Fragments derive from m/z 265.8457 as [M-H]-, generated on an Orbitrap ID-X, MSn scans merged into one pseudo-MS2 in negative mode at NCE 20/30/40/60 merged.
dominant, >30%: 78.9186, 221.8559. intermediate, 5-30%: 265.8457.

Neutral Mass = 266.8531
Precursor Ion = C5H2Br2NO2-
Fragments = 221.8559 C4H2Br2N-, 78.9186 Br-
Neutral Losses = CO2 (carbon dioxide) to 221.8559
Diagnostic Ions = 78.9186 = bromide
Formula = C5H3Br2NO2
Rdbe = 4
Class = Pyrroles
Np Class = Alkaloids; Proline alkaloids
Groups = carboxylic acid; aryl bromide
Smiles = O=C(O)c1cc(Br)c(Br)[nH]1
Name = 4,5-dibromo-1H-pyrrole-2-carboxylic acid
Main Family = Agelasidae
